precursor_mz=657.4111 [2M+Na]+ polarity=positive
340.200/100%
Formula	C18H27N3O2
Fragments	340.200 C18H27N3NaO2+
Rdbe	7
Instrument	Bruker timsTOF Pro 2
Collision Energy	20/40/60 eV combined
Ccs	271.2
